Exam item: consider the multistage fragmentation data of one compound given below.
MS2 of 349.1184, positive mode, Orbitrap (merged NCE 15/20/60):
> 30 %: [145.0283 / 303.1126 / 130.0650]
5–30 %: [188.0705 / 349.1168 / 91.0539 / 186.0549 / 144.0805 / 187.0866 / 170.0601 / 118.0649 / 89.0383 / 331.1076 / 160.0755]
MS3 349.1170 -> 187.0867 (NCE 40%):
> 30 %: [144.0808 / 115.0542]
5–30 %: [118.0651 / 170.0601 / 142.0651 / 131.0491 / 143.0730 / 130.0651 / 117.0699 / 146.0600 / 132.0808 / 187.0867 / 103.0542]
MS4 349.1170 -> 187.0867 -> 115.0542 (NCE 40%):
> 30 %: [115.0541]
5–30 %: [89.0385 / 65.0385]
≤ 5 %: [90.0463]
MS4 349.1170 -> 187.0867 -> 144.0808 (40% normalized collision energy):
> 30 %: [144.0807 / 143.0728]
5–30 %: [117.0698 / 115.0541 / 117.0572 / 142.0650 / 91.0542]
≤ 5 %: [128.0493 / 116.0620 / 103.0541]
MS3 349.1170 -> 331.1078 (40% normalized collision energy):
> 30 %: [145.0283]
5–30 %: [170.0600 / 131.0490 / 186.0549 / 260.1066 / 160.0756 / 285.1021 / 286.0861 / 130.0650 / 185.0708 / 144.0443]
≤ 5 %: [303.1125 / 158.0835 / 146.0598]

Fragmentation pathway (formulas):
C20H17N2O4+ -(C9H6O3)-> C11H11N2O+ -(C2H4N2O)-> C9H7+
C20H17N2O4+ -(C9H6O3)-> C11H11N2O+ -(CHNO)-> C10H10N+
C20H17N2O4+ -(H2O)-> C20H15N2O3+
{"adduct": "[M+H]+", "formula": "C20H16N2O4", "smiles": "O=C(NC(Cc1c[nH]c2ccccc12)C(=O)O)c1cc2ccccc2o1"}
